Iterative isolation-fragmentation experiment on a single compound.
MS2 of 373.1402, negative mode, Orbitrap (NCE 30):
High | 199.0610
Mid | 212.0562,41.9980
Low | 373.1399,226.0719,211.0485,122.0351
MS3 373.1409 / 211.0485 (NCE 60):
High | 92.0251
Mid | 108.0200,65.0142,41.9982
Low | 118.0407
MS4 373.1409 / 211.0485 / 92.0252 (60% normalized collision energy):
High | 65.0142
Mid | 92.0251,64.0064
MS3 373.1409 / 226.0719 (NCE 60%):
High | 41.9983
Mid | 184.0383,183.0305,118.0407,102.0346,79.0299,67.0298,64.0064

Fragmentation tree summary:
C20H17N6O2-, minus C10H12NO gives C10H5N5O-, minus C6H3N2O gives C4H2N3-
C20H17N6O2-, minus C9H9NO gives C11H8N5O-
How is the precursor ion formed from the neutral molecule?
[M-H]-
Proposed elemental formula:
C20H18N6O2
Based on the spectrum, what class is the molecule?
Benzene and substituted derivatives / Anilides
Q: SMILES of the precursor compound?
Cc1ccc(C)c(NC(=O)Cn2cnc(-c3noc(-c4ccncc4)n3)c2)c1
